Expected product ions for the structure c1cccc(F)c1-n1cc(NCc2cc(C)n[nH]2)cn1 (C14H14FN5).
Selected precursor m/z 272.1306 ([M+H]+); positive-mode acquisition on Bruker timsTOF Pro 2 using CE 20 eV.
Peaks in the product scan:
#1 178.0781	100.0%
#2 95.0612	66.6%
#3 255.1049	19.8%
#4 161.0828	15.3%
#5 272.1316	8.7%
#6 235.0988	4.9%
#7 134.0717	3.2%
#8 151.0673	2.1%
